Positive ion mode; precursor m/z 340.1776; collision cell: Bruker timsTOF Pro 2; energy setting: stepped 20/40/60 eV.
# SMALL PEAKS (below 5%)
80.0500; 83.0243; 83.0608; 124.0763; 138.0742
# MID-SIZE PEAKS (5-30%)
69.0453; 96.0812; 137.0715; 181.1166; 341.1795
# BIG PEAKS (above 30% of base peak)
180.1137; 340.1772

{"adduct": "[M+H]+", "candidate_formulas": "C18H21N5O2 (+2.4 ppm), C10H22F5N5O2 (+2.8 ppm), C13H22ClN9 (+4.9 ppm), C13H27FN3O4P (-5.9 ppm); 33 CHNOPSFCl formulas within 10 ppm", "formula": "C18H21N5O2", "precursor_ion": "C18H22N5O2+", "smiles": "Cc1noc(C2CCN(CCC(=O)Nc3ccccc3C#N)CC2)n1"}
